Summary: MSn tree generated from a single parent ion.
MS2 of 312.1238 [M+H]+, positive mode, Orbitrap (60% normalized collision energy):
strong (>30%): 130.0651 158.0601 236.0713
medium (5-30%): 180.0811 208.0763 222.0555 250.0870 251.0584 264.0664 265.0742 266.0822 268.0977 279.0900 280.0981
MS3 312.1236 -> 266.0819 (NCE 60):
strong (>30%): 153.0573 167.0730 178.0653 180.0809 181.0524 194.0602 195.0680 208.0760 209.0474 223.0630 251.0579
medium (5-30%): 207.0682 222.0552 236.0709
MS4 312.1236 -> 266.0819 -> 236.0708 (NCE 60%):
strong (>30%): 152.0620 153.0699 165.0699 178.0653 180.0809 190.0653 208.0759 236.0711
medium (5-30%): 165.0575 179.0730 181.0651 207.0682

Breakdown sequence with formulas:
C18H18NO4+ -(C2H6O)-> C16H12NO3+ -(CH2O)-> C15H10NO2+
So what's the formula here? C18H17NO4. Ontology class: Organoheterocyclic compounds > Indoles and derivatives > Indolines. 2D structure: O(C)c1cc(OC)c(C=C2C(=O)Nc3ccccc32)c(OC)c1.
